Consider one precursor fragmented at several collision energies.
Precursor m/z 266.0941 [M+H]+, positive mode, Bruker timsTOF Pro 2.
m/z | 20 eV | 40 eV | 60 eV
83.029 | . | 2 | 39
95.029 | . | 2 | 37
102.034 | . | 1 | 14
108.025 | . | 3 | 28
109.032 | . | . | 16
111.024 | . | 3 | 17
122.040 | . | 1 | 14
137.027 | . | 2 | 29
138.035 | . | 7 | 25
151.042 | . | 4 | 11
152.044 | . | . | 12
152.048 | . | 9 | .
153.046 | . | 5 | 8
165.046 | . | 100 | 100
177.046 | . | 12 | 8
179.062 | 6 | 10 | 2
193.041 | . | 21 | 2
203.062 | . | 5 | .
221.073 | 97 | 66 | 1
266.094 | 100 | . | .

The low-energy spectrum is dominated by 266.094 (C12H13FN3O3+), the high-energy spectrum by 165.046 (C8H6FN2O+).
1. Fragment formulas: 221.073 C11H10FN2O2+; 193.041 C9H6FN2O2+; 177.046 C9H6FN2O+; 165.046 C8H6FN2O+; 138.035 C7H5FNO+; 137.027 C7H4FNO+; 109.032 C6H4FN+; 108.025 C6H3FN+
2. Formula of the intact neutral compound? C12H12FN3O3
3. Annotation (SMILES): c12nc(N3CCOC(C(N)=O)C3)oc1cccc2F
